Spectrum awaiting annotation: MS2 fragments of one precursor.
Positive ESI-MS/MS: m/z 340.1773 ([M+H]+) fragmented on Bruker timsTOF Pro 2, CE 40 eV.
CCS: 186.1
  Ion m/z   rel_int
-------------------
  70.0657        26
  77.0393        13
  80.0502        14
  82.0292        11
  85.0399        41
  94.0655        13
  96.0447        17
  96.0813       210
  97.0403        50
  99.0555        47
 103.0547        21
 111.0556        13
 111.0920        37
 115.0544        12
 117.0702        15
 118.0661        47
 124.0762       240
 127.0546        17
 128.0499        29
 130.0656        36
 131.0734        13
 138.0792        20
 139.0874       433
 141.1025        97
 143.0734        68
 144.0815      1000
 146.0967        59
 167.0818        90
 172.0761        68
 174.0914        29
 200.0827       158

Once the [M+H]+ adduct is accounted for, M = 340.1773 - 1.0073 = 339.1700 Da.
Candidate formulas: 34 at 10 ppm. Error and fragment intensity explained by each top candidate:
C18H21N5O2 +1.5 ppm, 100%
C15H22FN5O3 -1.9 ppm, 95%
C16H26N3O3P -3.4 ppm, 95%
We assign C18H21N5O2, which fits the MS/MS peaks best (+1.5 ppm; RDBE = 11).
Assign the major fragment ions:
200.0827 C11H10N3O+, loss of C7H12N2O
167.0818 C8H11N2O2+, loss of C10H11N3
141.1025 C7H13N2O+, loss of C11H9N3O
139.0874 C7H11N2O+, loss of C11H11N3O
124.0762 C7H10NO+, loss of C11H12N4O
97.0403 C4H5N2O+, loss of C14H17N3O
96.0813 C6H10N+, loss of C12H12N4O2
Substructures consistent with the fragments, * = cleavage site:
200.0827 *C(=O)Cc1nnn(-c2ccccc2)c1C
167.0818 *C(=O)N1CCCC2C(=O)NCC21
141.1025 *N1CCCC2C(=O)NCC21
139.0874 *N1CCCC2C(=O)NCC21
Note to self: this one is Cc1c(CC(=O)N2CCCC3C(=O)NCC32)nnn1-c1ccccc1, C18H21N5O2.
